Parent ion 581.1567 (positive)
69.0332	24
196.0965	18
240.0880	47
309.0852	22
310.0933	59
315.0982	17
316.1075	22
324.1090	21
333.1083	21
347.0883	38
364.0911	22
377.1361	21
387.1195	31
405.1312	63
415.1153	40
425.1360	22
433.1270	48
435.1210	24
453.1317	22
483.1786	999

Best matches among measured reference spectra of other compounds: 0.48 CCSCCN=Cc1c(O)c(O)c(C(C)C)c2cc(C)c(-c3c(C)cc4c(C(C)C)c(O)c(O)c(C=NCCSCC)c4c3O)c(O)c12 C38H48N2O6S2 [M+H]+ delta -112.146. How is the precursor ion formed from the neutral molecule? [M+H]+. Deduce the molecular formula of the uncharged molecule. C23H26FN6O9P. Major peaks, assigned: 483.1786 C23H24FN6O5+; 240.0880 C12H10N5O+. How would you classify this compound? Benzenoids > Benzene and substituted derivatives > Aniline and substituted anilines. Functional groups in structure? lactam; methoxy; aniline nitrogen; phosphate; benzene ring; pyridine; pyrimidine. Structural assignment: c12ccc(Nc3nc(Nc4cc(OC)c(OC)c(OC)c4)ncc3F)nc1N(COP(=O)(O)O)C(=O)C(C)(C)O2. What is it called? Fostamatinib. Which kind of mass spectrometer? Orbitrap ID-X. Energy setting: NCE 15/20/60 merged.
